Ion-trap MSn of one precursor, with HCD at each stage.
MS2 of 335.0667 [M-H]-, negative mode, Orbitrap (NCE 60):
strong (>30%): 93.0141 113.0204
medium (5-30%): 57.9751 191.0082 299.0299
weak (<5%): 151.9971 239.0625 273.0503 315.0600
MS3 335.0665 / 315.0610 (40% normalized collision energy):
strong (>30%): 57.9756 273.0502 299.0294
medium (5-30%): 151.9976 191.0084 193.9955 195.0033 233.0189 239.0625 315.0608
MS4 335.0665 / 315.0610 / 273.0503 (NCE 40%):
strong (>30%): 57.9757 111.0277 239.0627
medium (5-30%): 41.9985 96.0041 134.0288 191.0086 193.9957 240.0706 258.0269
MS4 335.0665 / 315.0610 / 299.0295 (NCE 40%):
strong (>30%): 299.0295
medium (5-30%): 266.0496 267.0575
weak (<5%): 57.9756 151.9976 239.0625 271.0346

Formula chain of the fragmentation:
C16H13F2N2O2S-, minus FH gives C16H12FN2O2S-, minus C2H2O gives C14H10FN2OS-
C16H13F2N2O2S-, minus FH gives C16H12FN2O2S-, minus CH4 gives C15H8FN2O2S-
Formula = C16H14F2N2O2S
Smiles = CC1(C)CC(=O)c2sc(NC(=O)c3c(F)cccc3F)nc2C1
